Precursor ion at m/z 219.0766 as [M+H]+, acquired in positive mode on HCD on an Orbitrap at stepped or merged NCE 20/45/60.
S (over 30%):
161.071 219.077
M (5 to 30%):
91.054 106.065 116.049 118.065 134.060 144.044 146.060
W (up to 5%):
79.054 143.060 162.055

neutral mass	218.0691
fragments	161.071 C9H9N2O+, 144.044 C9H6NO+
formula	C11H10N2O3
rdbe	8
smiles	Cc1cccc2c(=O)n(CC(=O)O)cnc12
